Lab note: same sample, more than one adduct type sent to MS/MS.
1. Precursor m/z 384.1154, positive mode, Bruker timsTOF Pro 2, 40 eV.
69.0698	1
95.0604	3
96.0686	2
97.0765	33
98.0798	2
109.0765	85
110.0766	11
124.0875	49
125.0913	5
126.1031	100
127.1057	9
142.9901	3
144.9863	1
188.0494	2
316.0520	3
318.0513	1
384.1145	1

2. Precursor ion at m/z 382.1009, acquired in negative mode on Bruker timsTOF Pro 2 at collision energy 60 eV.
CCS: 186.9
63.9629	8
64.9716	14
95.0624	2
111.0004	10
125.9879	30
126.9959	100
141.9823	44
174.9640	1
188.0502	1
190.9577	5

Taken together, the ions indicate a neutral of 383.1081 from 384.1154 as [M+H]+; 383.1082 from 382.1009 as [M-H]-.
Candidate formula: C17H22ClN3O3S. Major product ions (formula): from the [M+H]+ precursor, 126.1031 C6H12N3+; 124.0875 C6H10N3+; 109.0765 C6H9N2+; 97.0765 C5H9N2+. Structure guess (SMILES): Cc1cc(CNS(=O)(=O)c2cc(Cl)ccc2OCC2CCC2)n(C)n1.
